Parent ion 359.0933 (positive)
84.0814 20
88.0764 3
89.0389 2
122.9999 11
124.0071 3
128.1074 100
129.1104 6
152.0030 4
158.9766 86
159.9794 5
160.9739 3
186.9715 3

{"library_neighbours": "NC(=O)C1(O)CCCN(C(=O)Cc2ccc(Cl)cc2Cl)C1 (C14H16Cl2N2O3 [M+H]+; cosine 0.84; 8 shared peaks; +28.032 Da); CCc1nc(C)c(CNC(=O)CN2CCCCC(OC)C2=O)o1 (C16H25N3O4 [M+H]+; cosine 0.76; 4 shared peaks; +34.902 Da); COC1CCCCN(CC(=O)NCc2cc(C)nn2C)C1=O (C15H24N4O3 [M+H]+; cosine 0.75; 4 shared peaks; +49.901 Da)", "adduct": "[M+H]+", "candidate_formulas": "C11H22N2O7S2 (-2.3 ppm), C16H20Cl2N2O3 (+2.6 ppm), C16H7FN10 (+5.9 ppm), C12H12F2N6O5 (+6.4 ppm); 127 CHNOPSFCl formulas within 10 ppm", "formula": "C16H20Cl2N2O3", "fragments": "158.9766 C7H5Cl2+, 128.1074 C7H14NO+, 122.9999 C7H4Cl+, 88.0764 C4H10NO+, 84.0814 C5H10N+", "smiles": "CC(C)(C(=O)NC1COc2c1ccc(Cl)c2Cl)N1CCOCC1", "instrument": "Bruker timsTOF Pro 2", "collision_energy": "60 eV", "ccs": "186.7"}
